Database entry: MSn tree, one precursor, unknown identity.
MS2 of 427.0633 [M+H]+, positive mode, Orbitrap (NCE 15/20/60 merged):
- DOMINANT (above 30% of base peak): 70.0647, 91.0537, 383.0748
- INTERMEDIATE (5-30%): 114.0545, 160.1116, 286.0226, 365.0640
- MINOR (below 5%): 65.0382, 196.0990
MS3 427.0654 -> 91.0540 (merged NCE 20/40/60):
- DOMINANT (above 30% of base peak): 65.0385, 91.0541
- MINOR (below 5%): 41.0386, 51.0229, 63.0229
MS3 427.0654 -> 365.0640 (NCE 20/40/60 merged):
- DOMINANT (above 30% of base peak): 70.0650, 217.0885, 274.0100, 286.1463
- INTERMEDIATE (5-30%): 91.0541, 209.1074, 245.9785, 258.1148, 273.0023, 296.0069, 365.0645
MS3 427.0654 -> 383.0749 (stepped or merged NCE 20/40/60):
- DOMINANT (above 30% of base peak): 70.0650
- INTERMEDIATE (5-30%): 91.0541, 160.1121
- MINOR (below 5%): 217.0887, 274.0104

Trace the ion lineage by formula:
C21H20BrN2O3+ -(C14H13BrN2O3)-> C7H7+
C21H20BrN2O3+ -(CO2)-> C20H20BrN2O+
Which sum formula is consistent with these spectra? C21H19BrN2O3. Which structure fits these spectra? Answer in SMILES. O=C(c1c[nH]c2ccc(Br)cc12)C1CCCN1C(=O)OCc1ccccc1.
